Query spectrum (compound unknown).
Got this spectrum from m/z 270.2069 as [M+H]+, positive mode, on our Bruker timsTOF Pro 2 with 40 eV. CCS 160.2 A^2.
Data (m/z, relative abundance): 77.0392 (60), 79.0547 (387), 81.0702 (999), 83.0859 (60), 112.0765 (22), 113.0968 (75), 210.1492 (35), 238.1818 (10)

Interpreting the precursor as [M+H]+ gives M = 270.2069 - 1.0073, i.e. 269.1996 Da.
Formula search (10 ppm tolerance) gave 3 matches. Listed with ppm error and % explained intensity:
C15H27NO3 +2.0 ppm, 96%
C13H24FN5 -7.2 ppm, 97%
C8H24FN7O2 +7.7 ppm, 3%
Coverage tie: C15H27NO3 and C13H24FN5. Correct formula C15H27NO3, mass error +2.0 ppm, RDBE 3.
Sub-formulas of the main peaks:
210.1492 C12H20NO2+, loss of C3H8O
113.0968 C7H13O+, loss of C8H15NO2
83.0859 C6H11+, loss of C9H17NO3
81.0702 C6H9+, loss of C9H19NO3
79.0547 C6H7+, loss of C9H21NO3
77.0392 C6H5+, loss of C9H23NO3
Candidate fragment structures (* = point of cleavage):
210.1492 *C1(C(=O)N(C)CC2CCCCO2)CCC1
113.0968 *C1(CCOC)CCC1
83.0859 *CCC1(*)CCC1
81.0702 *CCC1(*)CCC1
Identified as 1-(2-methoxyethyl)-N-methyl-N-[(oxan-2-yl)methyl]cyclobutane-1-carboxamide (C15H27NO3); SMILES: COCCC1(C(=O)N(C)CC2CCCCO2)CCC1
